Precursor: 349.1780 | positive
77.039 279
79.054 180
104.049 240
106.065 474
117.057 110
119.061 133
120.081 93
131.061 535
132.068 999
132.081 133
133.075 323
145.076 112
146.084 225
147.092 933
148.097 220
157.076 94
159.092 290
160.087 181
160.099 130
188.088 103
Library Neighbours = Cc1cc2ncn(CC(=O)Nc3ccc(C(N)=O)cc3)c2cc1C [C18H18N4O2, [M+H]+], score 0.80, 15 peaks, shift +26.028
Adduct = [M+H]+
Formula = C19H20N6O
Fragments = 147.092 C9H11N2+, 132.068 C8H8N2+, 131.061 C8H7N2+
Groups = amide, aniline nitrogen, benzene ring
Smiles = CC(C(=O)N1CCN(C)c2ccccc21)n1nnc(-c2ccccc2)n1
Instrument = Bruker timsTOF Pro 2
Collision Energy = 60 eV
Ccs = 180.3
